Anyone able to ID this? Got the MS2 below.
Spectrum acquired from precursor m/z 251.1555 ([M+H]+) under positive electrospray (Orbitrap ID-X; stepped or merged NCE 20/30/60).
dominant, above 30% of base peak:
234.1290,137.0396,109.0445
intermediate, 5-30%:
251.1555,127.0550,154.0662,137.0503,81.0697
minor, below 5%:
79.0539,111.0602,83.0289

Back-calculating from [M+H]+, 251.1555 - 1.0073 yields a neutral mass of 250.1482 Da.
5 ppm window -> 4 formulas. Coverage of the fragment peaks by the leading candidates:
C14H19FN2O +0.3 ppm, 100%
C16H23Cl -2.4 ppm, 5%
C11H20F2N2O2 -4.2 ppm, 35%
C17H18N2 +4.9 ppm, 5%
Since C14H19FN2O explains more fragment intensity than any rival, it was chosen (+0.3 ppm, RDBE 6).
Working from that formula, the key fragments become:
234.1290 C14H17FNO+, loss of ammonia (H3N)
154.0662 C8H9FNO+, loss of C6H11N
137.0396 C8H6FO+, loss of C6H14N2
109.0445 C7H6F+, loss of C7H14N2O; fluorobenzyl
81.0697 C6H9+, loss of C8H11FN2O
Formula C14H19FN2O - structure Cc1cc(F)cc(C(=O)NC2CCCC2CN)c1.
